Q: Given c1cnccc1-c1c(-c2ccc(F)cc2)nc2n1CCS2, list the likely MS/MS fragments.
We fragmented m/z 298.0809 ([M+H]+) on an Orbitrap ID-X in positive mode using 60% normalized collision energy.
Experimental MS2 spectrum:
           m/z (Th)  Relative intensity          assignment
            105.045                 100
            121.045                   3
            123.014                   3
            131.060                   8
            144.068                   3
            149.017                  11
            177.048                   2
            211.067                   7
            212.075                  60
            213.083                   4
            238.078                   4           C14H9FN3+
            252.093                  21          C15H11FN3+
            264.093                   9          C16H11FN3+
            270.050                  10          C14H9FN3S+
            298.081                  11         C16H13FN3S+
